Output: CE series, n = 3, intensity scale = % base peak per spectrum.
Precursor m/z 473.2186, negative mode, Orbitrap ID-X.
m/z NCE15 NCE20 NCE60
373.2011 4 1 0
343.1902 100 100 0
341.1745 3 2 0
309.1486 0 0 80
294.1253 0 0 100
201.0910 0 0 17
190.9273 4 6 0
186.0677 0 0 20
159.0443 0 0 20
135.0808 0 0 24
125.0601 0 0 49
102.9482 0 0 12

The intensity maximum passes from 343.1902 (C21H27O4-) at low energy to 294.1253 (C19H18O3-) at high energy.
Adduct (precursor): [M-H]-. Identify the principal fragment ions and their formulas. 343.1902 C21H27O4-; 309.1486 C20H21O3-; 294.1253 C19H18O3-; 201.0910 C13H13O2-; 186.0677 C12H10O2-; 159.0443 C10H7O2-; 135.0808 C9H11O-; 125.0601 C7H9O2-. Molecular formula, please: C26H34O8. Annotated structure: O(CC(=O)C1(O)CCC2C3CC(C)C4=CC(=O)C=CC4(C)C3C(O)CC21C)C(=O)CCC(=O)O. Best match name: Methylprednisolone hemisuccinate.
